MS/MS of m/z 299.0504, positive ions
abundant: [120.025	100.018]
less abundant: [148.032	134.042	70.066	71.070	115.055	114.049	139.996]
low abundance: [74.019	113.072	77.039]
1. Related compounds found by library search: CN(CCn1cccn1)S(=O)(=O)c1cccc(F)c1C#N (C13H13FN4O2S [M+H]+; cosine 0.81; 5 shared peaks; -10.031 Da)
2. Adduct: [M+H]+
3. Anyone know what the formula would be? C12H11FN2O4S
4. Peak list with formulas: 120.025 C7H3FN+; 100.018 C7H2N+; 70.066 C4H8N+
5. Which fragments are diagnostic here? 77.039 = phenyl
6. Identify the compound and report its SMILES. O=S(=O)(c1cccc(F)c1C#N)N(CC=C)CC(=O)O
7. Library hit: 2-[N-(prop-2-en-1-yl)-2-cyano-3-fluorobenzenesulfonamido]acetic acid
8. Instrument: Bruker timsTOF Pro 2
9. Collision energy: 60 eV
10. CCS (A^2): 157.6
